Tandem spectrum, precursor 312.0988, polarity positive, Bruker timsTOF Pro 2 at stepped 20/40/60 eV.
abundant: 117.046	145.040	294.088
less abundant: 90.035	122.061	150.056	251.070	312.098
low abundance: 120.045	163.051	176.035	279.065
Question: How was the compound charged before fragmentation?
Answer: [M+H]+
Question: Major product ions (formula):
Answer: 294.088 C16H12N3O3+; 150.056 C8H8NO2+; 145.040 C8H5N2O+; 117.046 C7H5N2+; 90.035 C6H4N+
Question: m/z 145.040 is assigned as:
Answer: C8H5N2O+
Question: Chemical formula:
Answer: C16H13N3O4
Question: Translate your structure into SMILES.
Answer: COc1ccc(NC(=O)c2cn3ccccc3n2)c(C(=O)O)c1
